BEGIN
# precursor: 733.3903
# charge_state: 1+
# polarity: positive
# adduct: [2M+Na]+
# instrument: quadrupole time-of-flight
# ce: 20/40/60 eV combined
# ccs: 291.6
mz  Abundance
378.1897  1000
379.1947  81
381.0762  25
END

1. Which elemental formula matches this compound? C19H25N5O2
2. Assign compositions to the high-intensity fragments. 378.1897 C19H25N5NaO2+
3. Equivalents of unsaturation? 10
